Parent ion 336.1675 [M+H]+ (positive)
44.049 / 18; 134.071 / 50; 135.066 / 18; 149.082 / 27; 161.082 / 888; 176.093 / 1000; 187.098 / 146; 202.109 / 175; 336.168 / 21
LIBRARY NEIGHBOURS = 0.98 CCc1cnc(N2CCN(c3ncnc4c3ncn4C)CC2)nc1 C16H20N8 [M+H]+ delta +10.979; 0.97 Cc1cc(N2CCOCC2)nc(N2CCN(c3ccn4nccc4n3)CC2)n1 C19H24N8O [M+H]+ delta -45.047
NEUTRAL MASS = 335.1607
CANDIDATE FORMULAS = C16H17N9 (-1.4 ppm), C13H23F2N5OS (+3.2 ppm), C11H25F3N3O3P (+5.0 ppm); 16 CHNOPSFCl formulas within 5 ppm
FORMULA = C16H17N9
FRAGMENTS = 202.109 C10H12N5+, 187.098 C10H11N4+, 176.093 C8H10N5+, 161.082 C8H9N4+
SMILES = Cn1cnc2c(N3CCN(c4ccn5nccc5n4)CC3)ncnc21
INSTRUMENT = Orbitrap ID-X
COLLISION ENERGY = NCE 45%
